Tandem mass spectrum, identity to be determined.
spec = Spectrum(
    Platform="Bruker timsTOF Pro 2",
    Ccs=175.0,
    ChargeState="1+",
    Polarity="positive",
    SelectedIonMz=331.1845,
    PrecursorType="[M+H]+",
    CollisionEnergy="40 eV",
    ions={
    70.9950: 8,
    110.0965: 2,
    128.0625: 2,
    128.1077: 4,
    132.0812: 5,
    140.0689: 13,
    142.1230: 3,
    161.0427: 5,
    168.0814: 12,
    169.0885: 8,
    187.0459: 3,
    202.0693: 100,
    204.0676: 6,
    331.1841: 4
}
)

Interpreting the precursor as [M+H]+ gives M = 331.1845 - 1.0073, i.e. 330.1772 Da.
With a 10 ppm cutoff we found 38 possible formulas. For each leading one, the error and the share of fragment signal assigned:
C13H25F3N2O4 +1.8 ppm, 84%
C19H26N2OS +1.9 ppm, 89%
C11H22N8O4 +2.5 ppm, 78%
C9H24F2N8OS +3.1 ppm, 78%
Chosen: C19H26N2OS. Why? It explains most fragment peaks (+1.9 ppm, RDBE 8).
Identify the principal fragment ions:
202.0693 C12H12NS+, loss of C7H15NO
187.0459 C11H9NS+, loss of C8H18NO
128.1077 C7H14NO+, loss of C12H13NS
Pieces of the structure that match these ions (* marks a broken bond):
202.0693 *Cc1csc(CCc2ccccc2)n1
187.0459 *c1csc(CCc2ccccc2)n1
128.1077 *N1CC(C)CC(CO)C1
These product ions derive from CC1CC(CO)CN(Cc2csc(CCc3ccccc3)n2)C1, molecular formula C19H26N2OS.
